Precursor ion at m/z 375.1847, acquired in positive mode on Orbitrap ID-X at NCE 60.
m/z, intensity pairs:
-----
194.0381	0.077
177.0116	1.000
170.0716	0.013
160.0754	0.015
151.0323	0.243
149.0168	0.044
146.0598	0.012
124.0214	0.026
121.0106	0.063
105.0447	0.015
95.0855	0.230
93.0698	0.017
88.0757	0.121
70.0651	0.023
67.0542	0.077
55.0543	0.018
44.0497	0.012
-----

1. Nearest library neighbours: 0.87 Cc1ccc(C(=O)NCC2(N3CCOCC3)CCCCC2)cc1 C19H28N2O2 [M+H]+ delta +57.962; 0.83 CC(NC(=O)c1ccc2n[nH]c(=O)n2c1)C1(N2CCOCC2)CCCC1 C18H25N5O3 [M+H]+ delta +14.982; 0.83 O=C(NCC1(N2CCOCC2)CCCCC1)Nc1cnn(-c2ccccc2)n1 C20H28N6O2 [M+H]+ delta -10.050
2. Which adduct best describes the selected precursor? [M+H]+
3. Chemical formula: C19H26N4O2S
4. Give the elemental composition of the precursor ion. C19H27N4O2S+
5. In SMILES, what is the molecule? CC(NC(=O)c1ccc(-c2ccn[nH]2)s1)C1(N2CCOCC2)CCCC1
